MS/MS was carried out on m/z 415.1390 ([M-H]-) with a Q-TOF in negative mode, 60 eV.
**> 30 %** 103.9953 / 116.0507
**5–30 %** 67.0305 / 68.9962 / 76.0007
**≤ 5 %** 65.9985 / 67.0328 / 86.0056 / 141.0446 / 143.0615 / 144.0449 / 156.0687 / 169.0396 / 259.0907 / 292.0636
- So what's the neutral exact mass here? 416.1460
- What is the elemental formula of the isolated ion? C21H18F3N4O2-
- Fragmentation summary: 116.0507 C8H6N-; 103.9953 C3F2NO-; 76.0007 C2F2N-
- Neutral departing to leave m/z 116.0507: C13H12F3N3O2
- Anyone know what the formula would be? C21H19F3N4O2
- RDBE: 13
- Enter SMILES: CN(Cc1ccc(C(=O)NCC(F)(F)F)cc1)C(=O)c1ccccc1-n1cccn1
